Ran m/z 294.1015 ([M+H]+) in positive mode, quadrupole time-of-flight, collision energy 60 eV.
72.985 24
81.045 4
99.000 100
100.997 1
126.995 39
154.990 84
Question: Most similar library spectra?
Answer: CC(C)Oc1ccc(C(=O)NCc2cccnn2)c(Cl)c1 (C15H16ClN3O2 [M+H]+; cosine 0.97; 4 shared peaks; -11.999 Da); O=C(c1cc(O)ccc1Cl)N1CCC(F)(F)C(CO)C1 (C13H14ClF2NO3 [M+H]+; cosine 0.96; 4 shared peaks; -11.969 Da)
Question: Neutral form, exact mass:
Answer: 293.0931
Question: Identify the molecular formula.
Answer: C14H16ClN3O2
Question: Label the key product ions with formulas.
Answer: 154.990 C7H4ClO2+; 126.995 C6H4ClO+; 99.000 C5H4Cl+
Question: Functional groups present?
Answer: amide; benzene ring; imidazole; aryl chloride
Question: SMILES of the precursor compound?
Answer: CC(C)Oc1ccc(C(=O)NCc2ncc[nH]2)c(Cl)c1
